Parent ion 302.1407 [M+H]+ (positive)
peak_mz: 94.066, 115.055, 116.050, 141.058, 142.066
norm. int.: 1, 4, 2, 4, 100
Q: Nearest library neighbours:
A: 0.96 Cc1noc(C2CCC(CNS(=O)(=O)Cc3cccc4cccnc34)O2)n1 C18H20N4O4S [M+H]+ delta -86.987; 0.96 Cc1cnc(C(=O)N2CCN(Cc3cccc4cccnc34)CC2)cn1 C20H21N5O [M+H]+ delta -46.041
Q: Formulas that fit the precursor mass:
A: C18H15N5 (+2.3 ppm), C10H16F5N5 (+2.8 ppm), C12H25F2NOS2 (-3.8 ppm), C17H20ClN3 (-3.8 ppm), C15H19N5S (-8.9 ppm); 29 CHNOPSFCl formulas within 10 ppm
Q: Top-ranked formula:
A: C18H15N5
Q: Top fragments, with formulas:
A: 142.066 C10H8N+; 141.058 C10H7N+
Q: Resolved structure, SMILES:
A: c1cc(NCc2cccc3cccnc23)cc(-c2nnc[nH]2)c1
Q: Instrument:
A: Bruker timsTOF Pro 2
Q: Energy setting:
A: 40 eV
Q: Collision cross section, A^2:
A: 171.3
